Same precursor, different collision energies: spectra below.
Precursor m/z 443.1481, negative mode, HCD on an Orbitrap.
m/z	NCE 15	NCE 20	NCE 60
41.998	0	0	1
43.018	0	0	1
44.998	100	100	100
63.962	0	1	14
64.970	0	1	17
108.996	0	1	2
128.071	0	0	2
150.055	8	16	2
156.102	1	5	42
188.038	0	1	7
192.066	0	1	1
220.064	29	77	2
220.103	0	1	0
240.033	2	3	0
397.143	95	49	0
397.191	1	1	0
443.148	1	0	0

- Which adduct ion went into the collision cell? [M+HCOO]-
- Label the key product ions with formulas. 397.143 C18H25N2O6S-; 220.064 C8H14NO4S-; 156.102 C8H14NO2-; 150.055 C8H8NO2-; 64.970 HO2S-; 63.962 O2S-; 44.998 CHO2-
- Which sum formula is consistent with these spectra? C18H26N2O6S
- Connectivity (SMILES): O=C(NCCS(=O)(=O)N1CCC(C(=O)OCC)CC1)c1ccc(OC)cc1
